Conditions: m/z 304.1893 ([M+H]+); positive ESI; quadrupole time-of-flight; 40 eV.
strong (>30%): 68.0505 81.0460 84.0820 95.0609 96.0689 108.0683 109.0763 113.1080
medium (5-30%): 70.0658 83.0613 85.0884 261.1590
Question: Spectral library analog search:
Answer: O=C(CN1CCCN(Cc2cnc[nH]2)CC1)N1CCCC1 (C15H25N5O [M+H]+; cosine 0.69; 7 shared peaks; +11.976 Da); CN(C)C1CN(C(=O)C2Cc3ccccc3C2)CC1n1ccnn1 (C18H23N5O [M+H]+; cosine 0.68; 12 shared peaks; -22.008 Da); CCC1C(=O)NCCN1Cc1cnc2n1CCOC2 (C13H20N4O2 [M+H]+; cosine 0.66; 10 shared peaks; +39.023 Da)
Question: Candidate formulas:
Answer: C16H24F3NO (+3.4 ppm), C14H21N7O (+4.2 ppm), C14H29N3S2 (+5.7 ppm); 15 CHNOPSFCl formulas within 10 ppm
Question: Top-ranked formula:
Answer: C14H21N7O
Question: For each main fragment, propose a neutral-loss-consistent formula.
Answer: 113.1080 C6H13N2+; 84.0820 C5H10N+; 81.0460 C4H5N2+
Question: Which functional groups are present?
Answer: amide, tertiary amine, pyrrolidine, pyrazole
Question: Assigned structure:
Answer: CN(C)C1CN(C(=O)CCc2cn[nH]c2)CC1n1ccnn1
